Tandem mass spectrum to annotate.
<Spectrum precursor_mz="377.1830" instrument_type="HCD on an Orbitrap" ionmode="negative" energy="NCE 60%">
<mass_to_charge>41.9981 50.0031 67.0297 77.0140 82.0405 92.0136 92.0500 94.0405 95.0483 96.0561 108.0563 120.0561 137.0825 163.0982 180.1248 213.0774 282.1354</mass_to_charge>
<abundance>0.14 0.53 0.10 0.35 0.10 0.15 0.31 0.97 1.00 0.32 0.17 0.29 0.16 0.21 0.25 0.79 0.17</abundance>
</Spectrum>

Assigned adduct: [M-H]-. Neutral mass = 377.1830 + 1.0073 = 378.1903 Da.
Candidates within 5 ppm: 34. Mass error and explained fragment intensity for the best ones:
C18H26N4O5 -0.1 ppm, 93%
C13H27ClN8O3 +2.1 ppm, 87%
C12H27N8O4P +2.6 ppm, 87%
C19H27FN4OS +3.5 ppm, 93%
C19H22N8O -3.7 ppm, 100%
Formula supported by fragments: C19H22N8O, -3.7 ppm, RDBE 13.
Identify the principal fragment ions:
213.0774 C11H9N4O-, loss of C8H12N4
120.0561 C6H6N3-, loss of C13H15N5O
96.0561 C4H6N3-, loss of C15H15N5O
95.0483 C4H5N3-, loss of C15H16N5O
94.0405 C4H4N3-, loss of C15H17N5O
92.0500 C6H6N-, loss of C13H15N7O
77.0140 C4HN2-, loss of C15H20N6O
Rough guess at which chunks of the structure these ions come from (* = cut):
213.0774 *N(*)c1ccc(C(=O)Nc2ccccc2)nn1
96.0561 *Cc1n[nH]c(C)n1
95.0483 *Cc1n[nH]c(C)n1
94.0405 *Cc1n[nH]c(C)n1
The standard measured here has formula C19H22N8O and structure Cc1nc(CN2CCN(c3ccc(C(=O)Nc4ccccc4)nn3)CC2)n[nH]1.
Caveat: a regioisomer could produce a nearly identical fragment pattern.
